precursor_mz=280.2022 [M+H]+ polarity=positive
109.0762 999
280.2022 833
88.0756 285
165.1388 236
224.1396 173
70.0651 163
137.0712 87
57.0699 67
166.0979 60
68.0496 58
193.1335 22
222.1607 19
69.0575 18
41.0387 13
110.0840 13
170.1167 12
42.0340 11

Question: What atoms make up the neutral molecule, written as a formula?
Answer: C15H25N3O2
Question: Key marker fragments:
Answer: 57.0699 = butyl cation
Question: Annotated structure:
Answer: Cc1nn(CC(C)C)c(C)c1CC(=O)N1CC(C)(O)C1
Question: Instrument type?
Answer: Orbitrap ID-X
Question: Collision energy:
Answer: stepped or merged NCE 20/45/60
